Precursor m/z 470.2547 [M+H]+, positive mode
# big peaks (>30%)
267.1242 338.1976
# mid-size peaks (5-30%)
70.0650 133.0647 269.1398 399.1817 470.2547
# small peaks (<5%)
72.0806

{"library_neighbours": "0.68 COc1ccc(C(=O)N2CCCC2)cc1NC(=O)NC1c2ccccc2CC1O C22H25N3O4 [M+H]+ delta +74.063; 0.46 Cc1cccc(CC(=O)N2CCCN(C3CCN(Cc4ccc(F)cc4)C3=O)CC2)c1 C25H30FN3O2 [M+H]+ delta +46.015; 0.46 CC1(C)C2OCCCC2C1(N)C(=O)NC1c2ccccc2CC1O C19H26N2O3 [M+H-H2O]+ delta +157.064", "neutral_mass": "469.2478", "formula": "C28H31N5O2", "diagnostic_ions": "70.0650 = pyrrolinium (proline/pyrrolidine immonium)", "class": "Organoheterocyclic compounds / Pyrrolopyrimidines", "smiles": "C1CCN(Cc2cccc(Nc3ncc4c(n3)N(C3CCc5c(O)cccc53)C(=O)C4(C)C)c2)C1", "instrument": "Orbitrap ID-X", "collision_energy": "30% (normalized)"}
